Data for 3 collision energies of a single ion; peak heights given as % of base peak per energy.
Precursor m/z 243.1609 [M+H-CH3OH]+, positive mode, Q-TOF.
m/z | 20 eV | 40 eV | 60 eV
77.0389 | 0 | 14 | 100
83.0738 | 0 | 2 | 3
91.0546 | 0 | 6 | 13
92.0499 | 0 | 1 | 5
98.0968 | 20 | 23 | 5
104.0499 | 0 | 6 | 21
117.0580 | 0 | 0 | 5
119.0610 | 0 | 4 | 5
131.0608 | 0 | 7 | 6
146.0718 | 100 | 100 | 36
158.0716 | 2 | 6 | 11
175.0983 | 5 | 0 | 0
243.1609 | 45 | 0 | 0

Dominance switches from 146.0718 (C8H8N3+) to 77.0389 (C6H5+) across the collision energy range.
1. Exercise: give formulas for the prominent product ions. 158.0716 C9H8N3+; 146.0718 C8H8N3+; 98.0968 C6H12N+; 77.0389 C6H5+
2. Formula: C15H22N4O
3. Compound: (2-methoxy-2-methylbutyl)[(4-phenyl-4H-1,2,4-triazol-3-yl)methyl]amine
4. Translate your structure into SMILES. CCC(C)(CNCc1nncn1-c1ccccc1)OC
